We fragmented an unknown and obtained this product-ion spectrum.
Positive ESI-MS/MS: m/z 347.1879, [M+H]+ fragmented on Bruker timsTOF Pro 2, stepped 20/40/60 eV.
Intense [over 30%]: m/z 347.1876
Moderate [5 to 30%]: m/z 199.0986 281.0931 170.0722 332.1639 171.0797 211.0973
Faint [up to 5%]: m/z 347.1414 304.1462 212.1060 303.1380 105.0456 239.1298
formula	C21H22N4O
smiles	COc1ccc(C2CCN(c3cc(C)nc(-c4ccncc4)n3)C2)cc1
name	4-[3-(4-methoxyphenyl)pyrrolidin-1-yl]-6-methyl-2-(pyridin-4-yl)pyrimidine
